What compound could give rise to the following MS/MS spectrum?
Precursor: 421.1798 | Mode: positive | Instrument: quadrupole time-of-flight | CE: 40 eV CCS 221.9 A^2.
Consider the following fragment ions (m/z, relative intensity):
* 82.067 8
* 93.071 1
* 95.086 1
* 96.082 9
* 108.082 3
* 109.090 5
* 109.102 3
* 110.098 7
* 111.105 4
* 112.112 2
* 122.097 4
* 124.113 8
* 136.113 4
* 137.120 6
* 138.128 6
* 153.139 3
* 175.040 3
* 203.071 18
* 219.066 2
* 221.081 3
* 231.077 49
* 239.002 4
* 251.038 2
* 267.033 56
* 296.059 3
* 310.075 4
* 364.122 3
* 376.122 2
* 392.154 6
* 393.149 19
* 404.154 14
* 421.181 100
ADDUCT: [M+H]+
NEUTRAL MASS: 420.1719
PRECURSOR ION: C21H29N2O5S+
FRAGMENTS: 393.149 C19H25N2O5S+; 267.033 C12H11O5S+; 203.071 C12H11O3+
NEUTRAL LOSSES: C2H4 (ethylene) to 393.149
FORMULA: C21H28N2O5S
RDBE: 9
GROUPS: ester; secondary amine; sulfonamide; benzene ring; piperidine; furan
SMILES: CCOC(=O)c1oc2ccc(S(=O)(=O)N3CCC4(CCNCC4)CC3)cc2c1C
